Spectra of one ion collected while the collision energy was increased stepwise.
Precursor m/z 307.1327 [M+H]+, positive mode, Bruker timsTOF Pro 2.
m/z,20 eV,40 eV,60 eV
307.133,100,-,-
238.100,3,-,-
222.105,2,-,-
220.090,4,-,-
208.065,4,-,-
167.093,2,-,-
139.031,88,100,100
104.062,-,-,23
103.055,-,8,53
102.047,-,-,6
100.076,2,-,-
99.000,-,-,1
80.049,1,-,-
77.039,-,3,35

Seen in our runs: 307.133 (C15H20ClN4O+) tops the low-energy scan, 139.031 (C8H8Cl+) tops the high-energy scan.
FRAGMENTS: 139.031 C8H8Cl+; 104.062 C8H8+; 103.055 C8H7+; 77.039 C6H5+
FORMULA: C15H19ClN4O
SMILES: c1cc(Cl)c(C)cc1CN1CCC(O)(Cn2ccnn2)C1
